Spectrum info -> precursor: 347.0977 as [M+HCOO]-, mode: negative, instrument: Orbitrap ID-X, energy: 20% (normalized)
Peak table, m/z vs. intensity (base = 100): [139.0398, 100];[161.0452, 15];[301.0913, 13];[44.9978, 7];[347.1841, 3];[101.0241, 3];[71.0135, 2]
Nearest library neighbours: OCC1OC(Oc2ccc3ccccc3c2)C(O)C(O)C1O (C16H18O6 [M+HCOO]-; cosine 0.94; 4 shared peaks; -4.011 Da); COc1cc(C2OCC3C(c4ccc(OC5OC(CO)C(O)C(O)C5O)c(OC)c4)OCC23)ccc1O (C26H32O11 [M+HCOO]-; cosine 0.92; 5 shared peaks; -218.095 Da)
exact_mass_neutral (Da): 302.1002
Which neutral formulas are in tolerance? C14H17ClF2N2O (-0.8 ppm), C11H20F2O5S (-1.5 ppm), C15H15FN4S (-2.1 ppm), C13H18O8 (-2.2 ppm), C16H21Cl2F (-3.1 ppm); 23 CHNOPSFCl formulas within 5 ppm
Neutral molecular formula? C13H18O8
Which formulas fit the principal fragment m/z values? 301.0913 C13H17O8-, 161.0452 C6H9O5-, 139.0398 C7H7O3-, 44.9978 CHO2-
Write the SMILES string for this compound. COc1cc(O)cc(OC2OC(CO)C(O)C(O)C2O)c1
Name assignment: 3-methoxy-5-hydroxyphenol-1-O-beta-d-glucopyranoside
